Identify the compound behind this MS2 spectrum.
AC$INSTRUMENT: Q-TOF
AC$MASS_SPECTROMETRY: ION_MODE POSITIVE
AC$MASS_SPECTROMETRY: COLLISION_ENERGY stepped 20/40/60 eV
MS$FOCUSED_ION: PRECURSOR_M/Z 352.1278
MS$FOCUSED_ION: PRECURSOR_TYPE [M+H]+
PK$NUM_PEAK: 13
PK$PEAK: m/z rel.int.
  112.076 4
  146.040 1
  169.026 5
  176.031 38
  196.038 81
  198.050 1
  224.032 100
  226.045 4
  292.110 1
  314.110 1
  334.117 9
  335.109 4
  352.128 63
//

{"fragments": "334.117 C17H15F3N3O+; 224.032 C11H5F3NO+; 196.038 C10H5F3N+", "neutral_losses": "H2O (water) to 334.117", "formula": "C17H16F3N3O2", "smiles": "O=C1CCCC(CNC(=O)c2cnc3ccccc3c2C(F)(F)F)N1", "name": "N-{[(2R)-6-oxopiperidin-2-yl]methyl}-4-(trifluoromethyl)quinoline-3-carboxamide"}
